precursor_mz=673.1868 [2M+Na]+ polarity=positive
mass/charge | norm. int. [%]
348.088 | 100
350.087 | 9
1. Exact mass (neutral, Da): 325.0984
2. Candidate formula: C15H19NO5S
3. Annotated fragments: 348.088 C15H19NNaO5S+
4. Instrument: Bruker timsTOF Pro 2
5. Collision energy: stepped 20/40/60 eV
6. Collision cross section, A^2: 254.0
